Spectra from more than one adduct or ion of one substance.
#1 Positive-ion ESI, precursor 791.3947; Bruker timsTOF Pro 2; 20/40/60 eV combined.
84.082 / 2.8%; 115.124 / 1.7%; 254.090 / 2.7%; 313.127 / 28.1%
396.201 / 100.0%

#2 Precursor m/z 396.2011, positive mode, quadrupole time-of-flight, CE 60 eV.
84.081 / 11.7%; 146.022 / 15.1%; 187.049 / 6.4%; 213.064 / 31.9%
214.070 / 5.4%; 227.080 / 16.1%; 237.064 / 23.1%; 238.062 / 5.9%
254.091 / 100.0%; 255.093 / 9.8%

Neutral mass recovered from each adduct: 395.1937 from 791.3947 as [2M+H]+, 395.1938 from 396.2011 as [M+H]+.
FORMULA: C19H24F3N5O
FRAGMENTS: from the [2M+H]+ precursor, 396.201 C19H25F3N5O+, 313.127 C14H16F3N4O+
SMILES: Cc1nn(-c2ccc(C(F)(F)F)cn2)c(C)c1CC(=O)N(C)C1CCNCC1
